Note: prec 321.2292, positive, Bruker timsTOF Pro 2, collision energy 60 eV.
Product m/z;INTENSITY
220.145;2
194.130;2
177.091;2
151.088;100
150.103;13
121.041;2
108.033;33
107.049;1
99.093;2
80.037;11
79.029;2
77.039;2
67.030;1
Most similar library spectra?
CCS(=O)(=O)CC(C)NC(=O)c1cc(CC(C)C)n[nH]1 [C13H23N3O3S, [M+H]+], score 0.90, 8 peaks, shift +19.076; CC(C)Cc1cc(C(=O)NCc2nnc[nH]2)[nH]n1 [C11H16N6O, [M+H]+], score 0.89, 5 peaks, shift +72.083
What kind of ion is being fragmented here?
[M+H]+
Formula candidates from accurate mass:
C14H29FN4O3 (-1.4 ppm), C17H28N4O2 (+2.2 ppm), C15H33N2O3P (-3.0 ppm), C14H32N4O2S (-8.3 ppm); 12 CHNOPSFCl formulas within 10 ppm
Q: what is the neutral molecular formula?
C17H28N4O2
Fragment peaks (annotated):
151.088 C8H11N2O+; 150.103 C8H12N3+; 108.033 C5H4N2O+; 80.037 C4H4N2+
Give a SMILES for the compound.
CC(C)Cc1cc(C(=O)N2CCN(CC3CCOC3)CC2)[nH]n1
